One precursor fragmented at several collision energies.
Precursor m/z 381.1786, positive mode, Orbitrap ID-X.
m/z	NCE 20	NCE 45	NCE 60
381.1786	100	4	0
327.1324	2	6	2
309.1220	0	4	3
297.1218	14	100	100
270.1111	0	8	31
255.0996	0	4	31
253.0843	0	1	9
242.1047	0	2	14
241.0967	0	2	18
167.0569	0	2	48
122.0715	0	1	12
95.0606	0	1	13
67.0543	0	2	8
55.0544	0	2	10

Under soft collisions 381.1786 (C18H21N8O2+) leads; under hard collisions 297.1218 (C13H13N8O+) leads.
Adduct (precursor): [M+H]+. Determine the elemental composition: C18H20N8O2. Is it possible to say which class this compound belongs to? Purines and purine derivatives. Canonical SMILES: Cc1cc2ncnn2cc1Nc1ncc2c(n1)n(C1CCOCC1)c(=O)n2C.
